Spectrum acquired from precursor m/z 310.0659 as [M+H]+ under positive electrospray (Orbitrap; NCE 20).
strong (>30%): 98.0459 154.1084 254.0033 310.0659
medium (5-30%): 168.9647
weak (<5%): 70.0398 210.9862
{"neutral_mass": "309.0589", "formula": "C12H16BrN5", "precursor_ion": "C12H17BrN5+", "fragments": "254.0033 C8H9BrN5+, 168.9647 C7H6Br+, 154.1084 C6H12N5+, 98.0459 C2H4N5+", "groups": "benzene ring, aryl bromide", "smiles": "CCCCn1nnc(NCc2ccc(Br)cc2)n1", "name": "N-(4-bromobenzyl)-2-butyl-2H-tetrazol-5-amine"}
